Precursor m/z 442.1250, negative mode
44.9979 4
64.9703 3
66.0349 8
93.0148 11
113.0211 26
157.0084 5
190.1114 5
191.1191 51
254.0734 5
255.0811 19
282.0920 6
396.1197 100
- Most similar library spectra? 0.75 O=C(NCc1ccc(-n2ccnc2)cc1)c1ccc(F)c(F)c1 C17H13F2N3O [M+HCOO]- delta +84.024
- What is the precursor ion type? [M+HCOO]-
- Uncharged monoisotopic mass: 397.1272
- Candidate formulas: C18H21F2N3O3S (-0.9 ppm), C18H19ClF3N5 (-3.3 ppm), C12H27Cl2F2N5OS (-3.4 ppm), C18H24ClF4NS (+3.5 ppm), C15H22F3N3O4S (-3.8 ppm); 70 CHNOPSFCl formulas within 5 ppm
- what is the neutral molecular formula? C18H21F2N3O3S
- Groups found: lactam; sulfonamide; benzene ring; aryl fluoride
- Predicted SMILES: CC(C)CN1CCn2cc(S(=O)(=O)NCc3ccc(F)cc3F)cc2C1=O
- MS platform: Orbitrap ID-X, MSn scans merged into one pseudo-MS2
- CE: merged NCE 15/20/40/60
